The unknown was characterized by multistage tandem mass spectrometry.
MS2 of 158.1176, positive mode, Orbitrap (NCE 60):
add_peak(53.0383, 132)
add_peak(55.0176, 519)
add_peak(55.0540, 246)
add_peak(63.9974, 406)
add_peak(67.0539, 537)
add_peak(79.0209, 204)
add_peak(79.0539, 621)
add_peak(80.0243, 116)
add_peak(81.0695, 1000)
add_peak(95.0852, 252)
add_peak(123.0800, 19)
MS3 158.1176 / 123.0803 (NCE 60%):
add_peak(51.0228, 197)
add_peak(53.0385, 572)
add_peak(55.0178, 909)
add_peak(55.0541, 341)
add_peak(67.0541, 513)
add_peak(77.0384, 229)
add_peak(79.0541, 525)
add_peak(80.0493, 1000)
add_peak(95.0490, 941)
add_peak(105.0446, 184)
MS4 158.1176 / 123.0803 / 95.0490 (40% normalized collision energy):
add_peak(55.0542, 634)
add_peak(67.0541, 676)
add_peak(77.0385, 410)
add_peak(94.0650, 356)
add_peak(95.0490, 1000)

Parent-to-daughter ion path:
C8H16NO2+, minus H5NO gives C8H11O+, minus C2H4 gives C6H7O+
ADDUCT: [M+H]+
FORMULA: C8H15NO2
NAME: Gababutin
SMILES: NCC1(CC(=O)O)CCCC1
